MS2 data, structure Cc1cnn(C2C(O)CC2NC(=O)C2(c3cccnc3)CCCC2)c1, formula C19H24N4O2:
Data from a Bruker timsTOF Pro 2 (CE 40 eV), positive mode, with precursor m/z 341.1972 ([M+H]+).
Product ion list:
    m/z (Th)    rel. int.
     83.0613            3
     92.0502           33
    117.0575            3
    118.0657            8
    131.0737            2
    144.0814            2
    146.0970          100
Collision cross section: 182.2
